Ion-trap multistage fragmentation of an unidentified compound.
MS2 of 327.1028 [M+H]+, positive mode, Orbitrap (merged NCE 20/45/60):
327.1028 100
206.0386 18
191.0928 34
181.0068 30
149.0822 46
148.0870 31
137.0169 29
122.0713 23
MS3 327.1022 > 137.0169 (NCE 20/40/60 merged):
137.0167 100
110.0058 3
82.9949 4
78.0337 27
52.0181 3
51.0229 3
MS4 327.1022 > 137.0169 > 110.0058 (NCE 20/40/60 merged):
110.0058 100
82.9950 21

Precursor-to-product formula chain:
C15H15N6OS+ -(C9H10N4O)-> C6H5N2S+ -(CHN)-> C5H4NS+
Elemental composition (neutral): C15H14N6OS. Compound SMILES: O=C(c1nc2cnccc2s1)N1CCN(c2cnccn2)CC1.
